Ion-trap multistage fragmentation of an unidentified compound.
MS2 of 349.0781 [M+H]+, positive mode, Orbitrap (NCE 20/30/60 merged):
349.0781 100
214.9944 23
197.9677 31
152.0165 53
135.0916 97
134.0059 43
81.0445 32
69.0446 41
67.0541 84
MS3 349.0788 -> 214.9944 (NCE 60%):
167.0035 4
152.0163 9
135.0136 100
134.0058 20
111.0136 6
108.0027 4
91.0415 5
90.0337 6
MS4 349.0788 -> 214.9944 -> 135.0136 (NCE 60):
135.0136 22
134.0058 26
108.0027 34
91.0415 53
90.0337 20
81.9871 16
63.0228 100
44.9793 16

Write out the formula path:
C15H17N4O2S2+ -(C8H10N2)-> C7H7N2O2S2+ -(H2NO2S)-> C7H5NS+
FORMULA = C15H16N4O2S2
SMILES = O=S(=O)(NC1CC(Cn2cccn2)C1)c1cnc2ccsc2c1
